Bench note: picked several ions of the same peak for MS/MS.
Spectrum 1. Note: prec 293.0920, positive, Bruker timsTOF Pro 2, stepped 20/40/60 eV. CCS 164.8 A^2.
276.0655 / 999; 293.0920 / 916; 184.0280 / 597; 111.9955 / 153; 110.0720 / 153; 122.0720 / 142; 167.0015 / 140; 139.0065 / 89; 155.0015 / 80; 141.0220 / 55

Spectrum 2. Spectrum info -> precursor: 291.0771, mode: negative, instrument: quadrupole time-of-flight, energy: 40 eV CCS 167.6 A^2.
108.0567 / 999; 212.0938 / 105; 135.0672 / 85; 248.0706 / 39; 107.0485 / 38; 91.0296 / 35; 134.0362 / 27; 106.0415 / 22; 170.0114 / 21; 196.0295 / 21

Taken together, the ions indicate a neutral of 292.0847 from 293.0920 as [M+H]+; 292.0844 from 291.0771 as [M-H]-.
formula	C12H13ClN6O
fragments	from the [M-H]- precursor, 248.0706 C11H11ClN5-, 212.0938 C11H10N5-, 135.0672 C6H7N4-, 108.0567 C5H6N3-, 91.0296 C5H3N2-
smiles	C(N)(=O)c1cnc(N2CCC(c3nnc[nH]3)C2)c(Cl)c1
